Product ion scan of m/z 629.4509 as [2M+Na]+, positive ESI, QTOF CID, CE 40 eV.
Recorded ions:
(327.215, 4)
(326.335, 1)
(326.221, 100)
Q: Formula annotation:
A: C18H29N3O
Q: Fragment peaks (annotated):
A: 326.221 C18H29N3NaO+
